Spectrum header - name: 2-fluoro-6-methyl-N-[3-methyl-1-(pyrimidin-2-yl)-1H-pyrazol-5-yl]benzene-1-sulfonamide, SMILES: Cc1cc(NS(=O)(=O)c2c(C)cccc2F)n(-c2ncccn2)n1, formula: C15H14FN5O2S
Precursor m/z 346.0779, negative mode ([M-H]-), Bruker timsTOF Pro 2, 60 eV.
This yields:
89.0397	100	C7H5-
109.0462	84	C7H6F-
94.0408	7	C4H4N3-
92.0249	3	C4H2N3-
172.0630	3	C8H6N5-
148.0583	3
